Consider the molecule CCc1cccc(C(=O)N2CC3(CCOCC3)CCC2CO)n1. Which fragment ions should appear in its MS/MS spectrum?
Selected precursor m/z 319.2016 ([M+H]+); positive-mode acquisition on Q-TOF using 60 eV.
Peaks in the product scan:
strong (>30%): 77.039 79.055 106.066
medium (5-30%): 81.071 91.055 93.071 95.086 105.070
CCS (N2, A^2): 178.8
